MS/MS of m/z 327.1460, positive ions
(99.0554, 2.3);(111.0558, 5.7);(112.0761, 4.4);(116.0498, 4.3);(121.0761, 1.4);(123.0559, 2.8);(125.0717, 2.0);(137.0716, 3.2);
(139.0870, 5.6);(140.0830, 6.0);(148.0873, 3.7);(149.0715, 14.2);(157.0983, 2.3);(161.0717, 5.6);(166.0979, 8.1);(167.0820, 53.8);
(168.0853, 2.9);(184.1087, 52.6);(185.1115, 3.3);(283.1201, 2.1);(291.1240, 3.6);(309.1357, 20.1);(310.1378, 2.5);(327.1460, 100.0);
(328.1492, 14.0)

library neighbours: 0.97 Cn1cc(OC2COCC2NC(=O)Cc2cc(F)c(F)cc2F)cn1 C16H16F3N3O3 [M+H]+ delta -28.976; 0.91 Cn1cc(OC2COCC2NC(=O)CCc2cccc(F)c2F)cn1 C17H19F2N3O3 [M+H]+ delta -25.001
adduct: [M+H]+
formula: C17H18N4O3
precursor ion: C17H19N4O3+
fragments: 309.1357 C17H17N4O2+; 184.1087 C8H14N3O2+; 167.0820 C8H11N2O2+
smiles: Cn1cc(OC2COCC2NC(=O)Cc2ccc(C#N)cc2)cn1
instrument: Bruker timsTOF Pro 2
collision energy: 20 eV
ccs: 171.7
